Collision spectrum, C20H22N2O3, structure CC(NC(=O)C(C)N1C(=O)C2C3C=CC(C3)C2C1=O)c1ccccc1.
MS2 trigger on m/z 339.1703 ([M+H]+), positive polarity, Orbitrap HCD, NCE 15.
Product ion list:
      m/z      Int.       ion
  235.108       100 C12H15N2O3+
  218.081        84 C12H12NO3+
  105.070        61     C8H9+
  339.170        26 C20H23N2O3+
  190.086        22 C11H12NO2+
  169.061        11 C7H9N2O3+
  273.123         6 C15H17N2O3+
